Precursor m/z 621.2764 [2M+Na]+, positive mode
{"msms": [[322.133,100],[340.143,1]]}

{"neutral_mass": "299.1434", "formula": "C17H18FN3O", "instrument": "Bruker timsTOF Pro 2", "collision_energy": "20 eV", "ccs": "250.1"}
